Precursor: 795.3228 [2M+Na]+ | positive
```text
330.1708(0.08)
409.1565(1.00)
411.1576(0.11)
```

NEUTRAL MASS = 386.1664
FORMULA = C21H26N2O3S
INSTRUMENT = Bruker timsTOF Pro 2
COLLISION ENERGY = 40 eV
CCS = 279.6
